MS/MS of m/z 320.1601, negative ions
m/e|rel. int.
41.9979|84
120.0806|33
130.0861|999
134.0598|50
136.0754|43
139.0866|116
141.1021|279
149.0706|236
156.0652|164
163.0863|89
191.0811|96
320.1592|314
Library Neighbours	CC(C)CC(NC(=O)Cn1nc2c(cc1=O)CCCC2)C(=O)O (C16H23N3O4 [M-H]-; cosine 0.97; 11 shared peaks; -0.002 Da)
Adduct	[M-H]-
Formula	C16H23N3O4
Diagnostic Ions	41.9979 = cyanate
Groups	carboxylic acid; amide
Smiles	O=C(O)C(NC(=O)Cn1nc2c(cc1=O)CCCC2)C(C)CC
Instrument	Orbitrap ID-X
Collision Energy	NCE 30
